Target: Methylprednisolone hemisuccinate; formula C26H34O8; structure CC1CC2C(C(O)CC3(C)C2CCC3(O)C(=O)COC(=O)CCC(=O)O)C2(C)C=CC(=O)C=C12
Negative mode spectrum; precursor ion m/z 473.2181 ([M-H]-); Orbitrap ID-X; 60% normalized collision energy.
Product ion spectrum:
mzs <- c(325.180, 309.149, 295.132, 294.125, 291.138, 281.154, 279.138, 201.091, 187.111, 186.068, 185.096, 174.068, 160.052, 159.044, 135.081, 125.060, 123.044, 107.050)
intensities <- c(54, 805, 35, 1000, 51, 56, 30, 169, 35, 197, 36, 45, 77, 197, 237, 490, 37, 43)
annotation <- c("C21H25O3-", "C20H21O3-", "C19H19O3-", "C19H18O3-", "C20H19O2-", "C19H21O2-", "C19H19O2-", "C13H13O2-", "C13H15O-", "C12H10O2-", "C13H13O-", "C11H10O2-", "C10H8O2-", "C10H7O2-", "C9H11O-", "C7H9O2-", "C7H7O2-", "C7H7O-")
